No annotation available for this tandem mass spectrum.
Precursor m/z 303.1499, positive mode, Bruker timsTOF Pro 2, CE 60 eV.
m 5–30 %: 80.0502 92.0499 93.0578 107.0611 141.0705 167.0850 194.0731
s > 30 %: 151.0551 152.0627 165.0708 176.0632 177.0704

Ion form [M+H]+; neutral M computed as 303.1499 - 1.0073 = 302.1426.
Taking C20H18N2O from the 32 candidates at 10 ppm (+2.4 ppm error, RDBE 13).
Candidate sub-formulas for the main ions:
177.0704 C14H9+, loss of C6H10N2O
176.0632 C14H8+, loss of C6H11N2O
165.0708 C13H9+, loss of C7H10N2O
152.0627 C12H8+, loss of C8H11N2O
151.0551 C12H7+, loss of C8H12N2O
All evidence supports C20H18N2O with the connectivity C(NC(=O)C1CC1c1cccc2ccccc12)c1ccncc1.
